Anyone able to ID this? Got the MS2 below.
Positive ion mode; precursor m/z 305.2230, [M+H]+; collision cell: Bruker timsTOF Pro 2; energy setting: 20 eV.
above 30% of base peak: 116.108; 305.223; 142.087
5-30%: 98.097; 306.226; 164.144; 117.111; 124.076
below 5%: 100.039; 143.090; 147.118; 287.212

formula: C18H28N2O2
smiles: N(CC(C)(C)c1cccc(C)c1)C(=O)N1CCC(O)CC1C
